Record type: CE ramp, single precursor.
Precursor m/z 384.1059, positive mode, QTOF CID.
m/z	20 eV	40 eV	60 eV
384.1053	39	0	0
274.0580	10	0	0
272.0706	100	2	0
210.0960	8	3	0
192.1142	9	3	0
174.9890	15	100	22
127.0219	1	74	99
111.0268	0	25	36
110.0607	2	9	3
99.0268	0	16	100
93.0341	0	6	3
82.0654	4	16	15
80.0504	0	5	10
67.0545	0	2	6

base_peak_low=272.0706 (C10H14N3O4S+); base_peak_high=99.0268 (C5H7S+)
adduct	[M+H]+
formula	C16H21N3O4S2
smiles	Cc1cc(S(=O)(=O)NCC2CCC(c3nc(C4CC4)no3)O2)sc1C
